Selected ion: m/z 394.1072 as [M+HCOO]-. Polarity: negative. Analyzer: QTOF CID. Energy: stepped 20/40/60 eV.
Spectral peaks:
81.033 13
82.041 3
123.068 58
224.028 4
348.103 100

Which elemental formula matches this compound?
C16H17ClFN5O
Deduced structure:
O=C(NCC1(c2ccc(F)cc2Cl)CC1)N1CCn2ncnc2C1
